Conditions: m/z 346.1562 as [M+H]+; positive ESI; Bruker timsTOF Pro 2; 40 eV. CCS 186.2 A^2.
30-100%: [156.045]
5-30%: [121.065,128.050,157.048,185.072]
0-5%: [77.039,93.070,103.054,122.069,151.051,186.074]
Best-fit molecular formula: C21H19N3O2
Output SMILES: O=C(NCC(=O)N1CCCc2ccccc21)c1cccc2cccnc12
Title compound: N-[2-oxo-2-(1,2,3,4-tetrahydroquinolin-1-yl)ethyl]quinoline-8-carboxamide
